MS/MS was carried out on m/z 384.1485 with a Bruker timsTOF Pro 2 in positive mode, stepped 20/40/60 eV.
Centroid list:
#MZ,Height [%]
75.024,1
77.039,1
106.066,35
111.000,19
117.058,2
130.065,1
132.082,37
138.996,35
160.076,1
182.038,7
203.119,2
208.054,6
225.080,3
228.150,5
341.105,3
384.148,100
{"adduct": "[M+H]+", "formula": "C21H22ClN3O2", "smiles": "O=C(c1cccc(Cl)c1)N1CCN(C2CCc3ccccc3NC2=O)CC1", "name": "3-[4-(3-chlorobenzoyl)piperazin-1-yl]-2,3,4,5-tetrahydro-1H-1-benzazepin-2-one"}
